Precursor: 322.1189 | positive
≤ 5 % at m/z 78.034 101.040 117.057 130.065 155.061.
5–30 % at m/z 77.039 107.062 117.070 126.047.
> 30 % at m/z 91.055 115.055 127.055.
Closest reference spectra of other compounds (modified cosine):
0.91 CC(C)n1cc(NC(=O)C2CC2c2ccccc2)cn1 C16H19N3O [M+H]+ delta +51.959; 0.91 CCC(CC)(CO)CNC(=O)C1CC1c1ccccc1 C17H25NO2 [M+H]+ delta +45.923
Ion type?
[M+H]+
Mass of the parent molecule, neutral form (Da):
321.1113
Provide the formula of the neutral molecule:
C18H15N3O3
Any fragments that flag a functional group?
91.055 = benzyl/tropylium; 77.039 = phenyl
What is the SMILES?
O=C(Nc1ccc(-c2noc(=O)[nH]2)cc1)C1CC1c1ccccc1
Exam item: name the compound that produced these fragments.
N-[4-(5-oxo-4,5-dihydro-1,2,4-oxadiazol-3-yl)phenyl]-2-phenylcyclopropane-1-carboxamide
Instrument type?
Bruker timsTOF Pro 2
Energy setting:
60 eV
CCS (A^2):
270.2
